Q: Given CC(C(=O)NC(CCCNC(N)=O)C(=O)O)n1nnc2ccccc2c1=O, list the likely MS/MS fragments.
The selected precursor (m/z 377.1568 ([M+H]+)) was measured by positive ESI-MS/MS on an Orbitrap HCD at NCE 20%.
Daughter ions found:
	164.0709=100
	70.0652=38 (C4H8N+)
	121.0286=37
	192.0659=36
	116.0708=34 (C5H10NO2+)
	146.0603=34
	113.0711=27 (C5H9N2O+)
	332.1246=20
	215.0820=12
	158.0927=12 (C6H12N3O2+)
	278.1141=11
	213.0875=9 (C9H13N2O4+)
	229.1300=8
	114.0552=7 (C5H8NO2+)
	115.0868=6 (C5H11N2O+)
	191.0818=6
	163.0506=5
	114.0663=5
	217.0611=5
	120.0446=4
